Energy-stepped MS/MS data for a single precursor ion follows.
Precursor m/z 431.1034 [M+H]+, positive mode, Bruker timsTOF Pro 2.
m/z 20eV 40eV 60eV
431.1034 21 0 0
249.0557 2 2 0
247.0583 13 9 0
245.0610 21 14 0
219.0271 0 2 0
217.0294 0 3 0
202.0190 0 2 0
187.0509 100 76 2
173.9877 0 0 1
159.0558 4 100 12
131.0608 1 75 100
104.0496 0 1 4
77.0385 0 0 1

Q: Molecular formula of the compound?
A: C21H20Cl2N4O2
Q: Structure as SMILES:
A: O=C(Cn1c(=O)cnc2ccccc21)N1CCCN(c2ccc(Cl)c(Cl)c2)CC1
